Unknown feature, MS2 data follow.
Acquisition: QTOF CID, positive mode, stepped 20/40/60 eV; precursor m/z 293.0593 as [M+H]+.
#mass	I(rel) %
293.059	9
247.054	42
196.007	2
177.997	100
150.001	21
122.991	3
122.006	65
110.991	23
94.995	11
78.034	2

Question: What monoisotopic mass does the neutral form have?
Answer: 292.0518
Question: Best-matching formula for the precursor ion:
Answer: C13H13N2O4S+
Question: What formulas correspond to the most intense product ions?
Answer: 247.054 C12H11N2O2S+; 177.997 C8H4NO2S+; 150.001 C7H4NOS+; 122.006 C6H4NS+
Question: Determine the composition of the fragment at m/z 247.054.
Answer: C12H11N2O2S+
Question: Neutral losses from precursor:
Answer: CH2O2 (formic acid (or H2O + CO)) to 247.054
Question: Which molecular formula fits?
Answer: C13H12N2O4S
Question: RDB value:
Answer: 9
Question: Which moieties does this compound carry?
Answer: carboxylic acid; amide; pyrrolidine; thiophene
Question: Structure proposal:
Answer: O=C(O)C1CCCN1C(=O)c1ncoc1-c1cccs1
